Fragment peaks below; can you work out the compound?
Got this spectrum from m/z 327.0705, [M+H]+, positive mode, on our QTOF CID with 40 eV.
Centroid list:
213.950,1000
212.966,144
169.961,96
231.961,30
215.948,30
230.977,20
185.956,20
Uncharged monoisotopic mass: 326.0630
Ion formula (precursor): C14H20BrN2O2+
Which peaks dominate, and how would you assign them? 213.950 C7H5BrNO2+; 212.966 C7H6BrN2O+; 169.961 C6H5BrN+
Calculated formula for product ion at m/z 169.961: C6H5BrN+
Neutral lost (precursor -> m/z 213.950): C7H15N
Determine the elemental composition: C14H19BrN2O2
Calc. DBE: 6
What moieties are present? amide, pyridine, aryl bromide
Translate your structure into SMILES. Cn1cc(Br)c(=O)c(C(=O)NC2CCCCCC2)c1
